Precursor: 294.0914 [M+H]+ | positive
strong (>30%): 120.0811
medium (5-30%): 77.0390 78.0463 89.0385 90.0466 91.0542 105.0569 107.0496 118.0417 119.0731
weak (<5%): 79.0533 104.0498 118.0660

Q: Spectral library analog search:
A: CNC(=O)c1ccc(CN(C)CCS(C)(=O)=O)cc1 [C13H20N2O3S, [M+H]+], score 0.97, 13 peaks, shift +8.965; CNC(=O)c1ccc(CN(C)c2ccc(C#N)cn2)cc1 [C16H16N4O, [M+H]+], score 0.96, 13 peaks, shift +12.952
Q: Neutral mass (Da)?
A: 293.0834
Q: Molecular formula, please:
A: C13H15N3O3S
Q: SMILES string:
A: CNC(=O)c1ccc(Cn2ccnc2S(C)(=O)=O)cc1
Q: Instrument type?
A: Bruker timsTOF Pro 2
Q: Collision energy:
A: 60 eV
Q: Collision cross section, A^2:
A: 168.7
